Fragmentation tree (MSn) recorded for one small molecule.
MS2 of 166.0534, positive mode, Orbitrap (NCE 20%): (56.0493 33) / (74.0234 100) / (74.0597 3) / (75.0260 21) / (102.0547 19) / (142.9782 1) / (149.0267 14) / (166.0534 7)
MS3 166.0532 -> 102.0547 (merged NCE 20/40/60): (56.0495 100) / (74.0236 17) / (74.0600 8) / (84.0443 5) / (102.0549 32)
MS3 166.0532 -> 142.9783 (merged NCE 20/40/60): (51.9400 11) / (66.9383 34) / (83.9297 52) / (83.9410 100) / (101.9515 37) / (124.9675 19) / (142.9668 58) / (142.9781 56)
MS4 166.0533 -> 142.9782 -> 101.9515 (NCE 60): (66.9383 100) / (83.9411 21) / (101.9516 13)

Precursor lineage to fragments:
C5H12NO3S+ -(CH4OS)-> C4H8NO2+
1. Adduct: [M+H]+
2. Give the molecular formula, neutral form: C5H11NO3S
3. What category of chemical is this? Amino acids, peptides, and analogues
4. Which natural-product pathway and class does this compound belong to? Amino acids and Peptides; Small peptides; Aminoacids
5. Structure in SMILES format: C(N)(CC[S+](C)[O-])C(=O)O
